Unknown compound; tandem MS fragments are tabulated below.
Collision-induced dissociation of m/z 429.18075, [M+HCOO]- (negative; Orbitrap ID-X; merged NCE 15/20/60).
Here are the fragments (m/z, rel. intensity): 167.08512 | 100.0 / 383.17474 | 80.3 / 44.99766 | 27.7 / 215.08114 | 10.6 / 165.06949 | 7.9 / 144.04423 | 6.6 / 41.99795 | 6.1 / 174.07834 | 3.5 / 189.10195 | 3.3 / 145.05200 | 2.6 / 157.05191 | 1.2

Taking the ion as [M+HCOO]-, the neutral mass is 429.18075 - 44.9982 = 384.1825 Da.
Candidate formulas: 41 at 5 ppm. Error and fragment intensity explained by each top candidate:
C20H25ClN6 -1.0 ppm, 100%
C17H28N4O4S -1.5 ppm, 100%
C15H22F2N8O2 -2.2 ppm, 100%
C25H24N2O2 -3.2 ppm, 100%
C16H26FN6O2P -3.5 ppm, 100%
C25H24N2O2 and C20H25ClN6 explain the fragments about equally well. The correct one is C25H24N2O2 (-3.2 ppm, RDBE 15).
Going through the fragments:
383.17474 C25H23N2O2-, loss of formic acid from the adduct (CH2O2)
215.08114 C12H11N2O2-, loss of C14H14O2
189.10195 C11H13N2O-, loss of C15H12O3
167.08512 C13H11-, loss of C13H14N2O4
165.06949 C13H9-, loss of C13H16N2O4
144.04423 C9H6NO-, loss of C17H19NO3
41.99795 CNO-, loss of C25H25NO3; cyanate
Annotation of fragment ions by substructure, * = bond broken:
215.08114 *C(=O)NCCc1c[nH]c2ccc(OC)cc12
189.10195 *NCCc1c[nH]c2ccc(OC)cc12
167.08512 *C(c1ccccc1)c1ccccc1
165.06949 *C(c1ccccc1)c1ccccc1
Formula C25H24N2O2 - structure COc1ccc2[nH]cc(CCNC(=O)C(c3ccccc3)c3ccccc3)c2c1.
